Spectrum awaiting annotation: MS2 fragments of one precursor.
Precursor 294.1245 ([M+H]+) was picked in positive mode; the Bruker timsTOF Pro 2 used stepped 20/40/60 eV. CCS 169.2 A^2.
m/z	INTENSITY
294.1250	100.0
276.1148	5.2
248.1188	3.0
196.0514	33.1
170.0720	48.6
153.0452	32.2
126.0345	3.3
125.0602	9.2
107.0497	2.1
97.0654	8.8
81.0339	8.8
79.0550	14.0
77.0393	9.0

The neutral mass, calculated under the [M+H]+ assumption, is 294.1245 - 1.0073 = 293.1172 Da.
Entry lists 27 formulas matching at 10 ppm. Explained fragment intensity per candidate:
C8H17FN7O2P +2.3 ppm, 100%
C17H15N3O2 +2.7 ppm, 100%
C9H19N5O4S +4.9 ppm, 98%
C10H12FN9O +8.0 ppm, 90%
Parsimony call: C17H15N3O2 (+2.7 ppm, RDBE 12) beats C8H17FN7O2P, which covers the fragments equally but needs more heteroatom kinds.
Peak-by-peak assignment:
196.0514 C11H6N3O+, loss of C6H10O
170.0720 C10H8N3+, loss of C7H8O2
153.0452 C10H5N2+, loss of C7H11NO2
125.0602 C7H9O2+, loss of C10H7N3
79.0550 C6H7+, loss of C11H9N3O2
Which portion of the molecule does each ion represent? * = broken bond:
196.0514 *C(=O)Nc1cc(C#N)c2ccccc2n1
170.0720 *Nc1cc(C#N)c2ccccc2n1
153.0452 *c1cc(C#N)c2ccccc2n1
125.0602 *C(=O)C1CC2CCC1O2
The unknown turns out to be rac-(1R,2S,4S)-N-(4-cyanoquinolin-2-yl)-7-oxabicyclo[2.2.1]heptane-2-carboxamide; its formula is C17H15N3O2 and its SMILES is N#Cc1cc(NC(=O)C2CC3CCC2O3)nc2ccccc12.
